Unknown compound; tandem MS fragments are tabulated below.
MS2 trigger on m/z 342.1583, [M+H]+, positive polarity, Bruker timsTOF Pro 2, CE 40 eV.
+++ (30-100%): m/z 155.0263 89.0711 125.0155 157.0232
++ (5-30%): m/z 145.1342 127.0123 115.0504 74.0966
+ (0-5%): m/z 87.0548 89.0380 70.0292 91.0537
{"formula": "C16H24ClN3O3", "smiles": "COc1cc(Cl)ccc1CNC(=O)NC(C)C(=O)NC(C)(C)C"}
